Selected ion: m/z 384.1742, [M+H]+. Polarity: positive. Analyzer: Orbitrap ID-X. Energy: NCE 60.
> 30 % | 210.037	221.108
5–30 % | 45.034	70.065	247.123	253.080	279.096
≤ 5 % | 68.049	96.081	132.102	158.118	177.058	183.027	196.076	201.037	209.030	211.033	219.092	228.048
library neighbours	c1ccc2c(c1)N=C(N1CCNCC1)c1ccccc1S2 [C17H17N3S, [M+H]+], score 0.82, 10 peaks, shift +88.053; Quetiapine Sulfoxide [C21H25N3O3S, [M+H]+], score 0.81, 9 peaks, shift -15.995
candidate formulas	C21H25N3O2S (+0.5 ppm), C11H23F2N9O2S (+1.5 ppm), C18H23F6NO (-3.8 ppm), C20H30ClNO2S (-4.3 ppm); 42 CHNOPSFCl formulas within 5 ppm
formula	C21H25N3O2S
precursor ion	C21H26N3O2S+
fragments	279.096 C17H15N2S+, 253.080 C15H13N2S+, 247.123 C17H15N2+, 221.108 C15H13N2+, 219.092 C15H11N2+, 210.037 C13H8NS+, 70.065 C4H8N+, 45.034 C2H5O+
class	Dibenzothiazepines
smiles	OCCOCCN1CCN(C2=Nc3ccccc3Sc3ccccc32)CC1
name	quetiapine
